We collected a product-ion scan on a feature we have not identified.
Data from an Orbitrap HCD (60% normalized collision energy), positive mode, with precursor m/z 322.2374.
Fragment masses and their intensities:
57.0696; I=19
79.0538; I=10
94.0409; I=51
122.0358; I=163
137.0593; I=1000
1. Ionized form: [M+H]+
2. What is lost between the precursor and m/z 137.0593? C11H23NO
3. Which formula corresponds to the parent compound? C19H31NO3
4. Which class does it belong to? Phenols
5. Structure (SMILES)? COc1cc(CNC(=O)CCCCCCCC(C)C)ccc1O
6. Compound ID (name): homodihydrocapsaicin
7. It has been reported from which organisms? Capsicum annuum
